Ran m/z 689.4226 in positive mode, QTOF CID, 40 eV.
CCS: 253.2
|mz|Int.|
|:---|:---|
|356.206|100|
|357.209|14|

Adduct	[2M+Na]+
Formula	C17H27N5O2
Precursor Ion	C34H54N10NaO4+
Fragments	356.206 C17H27N5NaO2+
